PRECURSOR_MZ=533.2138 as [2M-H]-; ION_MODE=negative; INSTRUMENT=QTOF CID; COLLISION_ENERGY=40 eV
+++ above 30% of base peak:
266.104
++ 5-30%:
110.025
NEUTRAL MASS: 267.1107
FORMULA: C13H17NO5
PRECURSOR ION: C26H33N2O10-
SMILES: O=C(NCC(C(=O)O)C1CCOCC1)c1ccoc1
